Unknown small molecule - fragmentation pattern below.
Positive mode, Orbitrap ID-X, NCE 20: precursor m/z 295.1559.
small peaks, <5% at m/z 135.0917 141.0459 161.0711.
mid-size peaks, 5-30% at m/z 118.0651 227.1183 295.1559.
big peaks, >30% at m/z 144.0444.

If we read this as [M+H]+, the neutral should be 295.1559 - 1.0073 = 294.1486 Da.
Q: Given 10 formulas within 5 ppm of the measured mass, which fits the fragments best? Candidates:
C9H20ClFN8 +0.9 ppm, 89%
C17H18N4O +1.9 ppm, 99%
C14H19FN4O2 -2.0 ppm, 94%
C15H23N2O2P -3.7 ppm, 93%
Fragment-based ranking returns C17H18N4O; error = +1.9 ppm, RDBE = 11.
Interpreting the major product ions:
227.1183 C14H15N2O+, loss of C3H4N2
144.0444 C9H6NO+, loss of C8H13N3
135.0917 C8H11N2+, loss of C9H8N2O
118.0651 C8H8N+, loss of C9H11N3O
Pieces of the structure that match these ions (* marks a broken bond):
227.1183 *CC1CC(NC(=O)c2cc3ccccn3c2)C1
144.0444 *C(=O)c1cc2ccccn2c1
135.0917 *C1CC(Cn2cccn2)C1
118.0651 *c1cc2ccccn2c1
Answer: C17H18N4O, O=C(NC1CC(Cn2cccn2)C1)c1cc2ccccn2c1
Can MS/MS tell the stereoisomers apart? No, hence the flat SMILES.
